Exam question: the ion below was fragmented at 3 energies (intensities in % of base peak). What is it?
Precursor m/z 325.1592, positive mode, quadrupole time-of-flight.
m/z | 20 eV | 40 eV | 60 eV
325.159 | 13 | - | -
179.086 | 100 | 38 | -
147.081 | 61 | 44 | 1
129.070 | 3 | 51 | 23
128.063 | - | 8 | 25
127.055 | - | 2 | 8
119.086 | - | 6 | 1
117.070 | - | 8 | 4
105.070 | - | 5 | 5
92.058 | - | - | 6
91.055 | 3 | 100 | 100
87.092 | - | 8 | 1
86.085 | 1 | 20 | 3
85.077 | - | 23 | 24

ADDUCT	[M+H]+
FRAGMENTS	147.081 C10H11O+; 129.070 C10H9+; 128.063 C10H8+; 91.055 C7H7+; 86.085 C4H10N2+; 85.077 C4H9N2+
FORMULA	C16H24N2O3S
SMILES	CCS(=O)(=O)N1CCN(C(=O)CCCc2ccccc2)CC1
